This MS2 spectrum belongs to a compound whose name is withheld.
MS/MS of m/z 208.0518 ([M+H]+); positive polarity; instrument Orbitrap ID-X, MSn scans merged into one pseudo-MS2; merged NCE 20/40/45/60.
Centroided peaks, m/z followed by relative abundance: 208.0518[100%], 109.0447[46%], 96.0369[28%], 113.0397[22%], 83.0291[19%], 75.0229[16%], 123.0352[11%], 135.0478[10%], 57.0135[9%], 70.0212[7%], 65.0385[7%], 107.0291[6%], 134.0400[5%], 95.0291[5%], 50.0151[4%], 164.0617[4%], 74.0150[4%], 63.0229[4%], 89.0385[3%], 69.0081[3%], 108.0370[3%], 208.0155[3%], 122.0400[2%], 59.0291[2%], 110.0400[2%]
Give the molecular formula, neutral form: C9H6FN3O2. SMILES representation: O=C(O)c1cnnn1-c1cccc(F)c1. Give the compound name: 1-(3-fluorophenyl)-1H-1,2,3-triazole-5-carboxylic acid.
